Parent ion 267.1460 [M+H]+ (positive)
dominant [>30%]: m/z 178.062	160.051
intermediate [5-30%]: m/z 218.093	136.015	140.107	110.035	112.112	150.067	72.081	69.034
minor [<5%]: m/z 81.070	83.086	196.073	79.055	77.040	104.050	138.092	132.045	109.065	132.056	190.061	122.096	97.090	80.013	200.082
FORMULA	C12H18N4O3
PRECURSOR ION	C12H19N4O3+
GROUPS	carboxylic acid, amide, tertiary amine, pyrrolidine, pyrazole
SMILES	CCC1C(C(=O)Nc2cc(C(=O)O)[nH]n2)CCN1C
INSTRUMENT	Bruker timsTOF Pro 2
COLLISION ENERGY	40 eV
